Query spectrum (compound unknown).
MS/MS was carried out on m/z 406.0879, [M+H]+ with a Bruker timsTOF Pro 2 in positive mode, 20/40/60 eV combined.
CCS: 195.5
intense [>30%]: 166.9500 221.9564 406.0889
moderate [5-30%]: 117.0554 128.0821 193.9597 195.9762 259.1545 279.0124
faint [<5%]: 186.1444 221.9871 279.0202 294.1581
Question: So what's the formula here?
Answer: C17H20BrN5O2
Question: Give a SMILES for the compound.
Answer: CC(C)(NC(=O)c1cc2ccc(Br)cc2[nH]1)c1noc(CN(C)C)n1
